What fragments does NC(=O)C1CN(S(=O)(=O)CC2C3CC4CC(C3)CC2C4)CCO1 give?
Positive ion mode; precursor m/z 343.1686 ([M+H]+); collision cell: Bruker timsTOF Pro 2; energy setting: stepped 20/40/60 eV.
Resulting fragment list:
strong (>30%): 77.015 93.071 107.087 131.084 149.134 154.071 162.066 298.149 343.171
medium (5-30%): 67.054 85.053 85.102 100.040 119.058 138.034 139.046 154.065
weak (<5%): 144.053
